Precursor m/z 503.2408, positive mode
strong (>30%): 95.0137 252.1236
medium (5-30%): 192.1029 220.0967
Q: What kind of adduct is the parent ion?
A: [2M+H]+
Q: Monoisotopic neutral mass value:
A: 251.1158
Q: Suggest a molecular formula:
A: C13H17NO4
Q: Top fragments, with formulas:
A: 252.1236 C13H18NO4+; 192.1029 C11H14NO2+; 95.0137 C5H3O2+
Q: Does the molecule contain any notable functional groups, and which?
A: ester; amide; methoxy; piperidine; furan
Q: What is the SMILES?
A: COC(=O)C1CCN(C(=O)c2ccoc2)CC1C
Q: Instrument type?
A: Bruker timsTOF Pro 2
Q: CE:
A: stepped 20/40/60 eV
Q: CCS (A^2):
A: 227.4
